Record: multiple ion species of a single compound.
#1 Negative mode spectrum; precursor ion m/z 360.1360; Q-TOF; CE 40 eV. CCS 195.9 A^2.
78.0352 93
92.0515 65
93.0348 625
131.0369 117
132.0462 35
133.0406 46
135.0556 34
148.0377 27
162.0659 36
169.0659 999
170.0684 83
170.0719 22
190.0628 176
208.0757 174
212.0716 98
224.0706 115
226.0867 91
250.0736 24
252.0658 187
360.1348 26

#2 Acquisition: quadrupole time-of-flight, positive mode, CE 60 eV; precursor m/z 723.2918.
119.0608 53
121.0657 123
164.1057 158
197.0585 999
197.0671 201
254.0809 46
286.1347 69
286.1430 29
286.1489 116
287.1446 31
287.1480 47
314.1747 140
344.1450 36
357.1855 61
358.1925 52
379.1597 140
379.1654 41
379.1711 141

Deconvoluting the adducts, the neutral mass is 361.1433 from 360.1360 as [M-H]-; 361.1423 from 723.2918 as [2M+H]+.
1. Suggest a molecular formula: C21H19N3O3
2. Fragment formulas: from the [M-H]- precursor, 252.0658 C15H10NO3-, 208.0757 C14H10NO-, 190.0628 C9H8N3O2-, 169.0659 C12H9O-, 93.0348 C6H5O-
3. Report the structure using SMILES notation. O=C(CNC(=O)c1ccc(Oc2ccccc2)cc1)NCc1ccncc1
4. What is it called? 2-[(4-phenoxyphenyl)formamido]-N-[(pyridin-4-yl)methyl]acetamide
